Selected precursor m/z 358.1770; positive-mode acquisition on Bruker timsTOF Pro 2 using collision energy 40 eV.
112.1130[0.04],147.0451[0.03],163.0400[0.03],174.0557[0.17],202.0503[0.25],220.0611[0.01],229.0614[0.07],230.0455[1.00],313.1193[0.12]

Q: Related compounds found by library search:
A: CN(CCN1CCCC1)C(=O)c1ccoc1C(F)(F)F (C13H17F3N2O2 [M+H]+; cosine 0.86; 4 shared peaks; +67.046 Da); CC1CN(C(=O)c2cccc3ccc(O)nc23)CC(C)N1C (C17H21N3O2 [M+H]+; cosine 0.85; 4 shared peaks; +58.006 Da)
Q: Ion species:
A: [M+H]+
Q: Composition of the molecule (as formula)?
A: C19H23N3O4
Q: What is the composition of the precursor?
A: C19H24N3O4+
Q: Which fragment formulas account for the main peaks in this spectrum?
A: 230.0455 C12H8NO4+, 202.0503 C11H8NO3+, 174.0557 C10H8NO2+
Q: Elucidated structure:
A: CN(C)C1CCCC1NC(=O)c1ncoc1-c1ccc2c(c1)OCCO2
Q: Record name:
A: 5-(2,3-dihydro-1,4-benzodioxin-6-yl)-N-[(1R,2R)-2-(dimethylamino)cyclopentyl]-1,3-oxazole-4-carboxamide
